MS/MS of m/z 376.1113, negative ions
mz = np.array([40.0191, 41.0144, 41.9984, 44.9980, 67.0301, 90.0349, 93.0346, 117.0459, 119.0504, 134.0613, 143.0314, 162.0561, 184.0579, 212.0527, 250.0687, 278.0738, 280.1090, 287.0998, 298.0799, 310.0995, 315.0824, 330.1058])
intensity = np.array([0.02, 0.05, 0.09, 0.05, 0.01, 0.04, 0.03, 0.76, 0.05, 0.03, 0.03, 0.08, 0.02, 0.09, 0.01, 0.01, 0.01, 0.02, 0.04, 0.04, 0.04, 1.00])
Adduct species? [M+HCOO]-. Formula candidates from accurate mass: C17H15F2N3O2 (-0.4 ppm), C14H19ClF5N (+1.4 ppm), C12H27ClNO3PS (-2.1 ppm), C10H12F3N9O (+4.2 ppm), C12H24ClFNO4P (+4.7 ppm); 32 CHNOPSFCl formulas within 5 ppm. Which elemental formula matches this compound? C17H15F2N3O2. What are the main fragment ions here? 330.1058 C17H14F2N3O2-; 310.0995 C17H13FN3O2-; 298.0799 C16H10F2N3O-; 212.0527 C10H8F2NO2-; 162.0561 C9H8NO2-; 119.0504 C8H7O-; 117.0459 C7H5N2-; 41.9984 CNO-. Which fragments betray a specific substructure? 41.9984 = cyanate. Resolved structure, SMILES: CC(NC(=O)c1ccc2cncn2c1)c1cccc(OC(F)F)c1. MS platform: Orbitrap ID-X, MSn scans merged into one pseudo-MS2. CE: merged NCE 15/20/40/60.
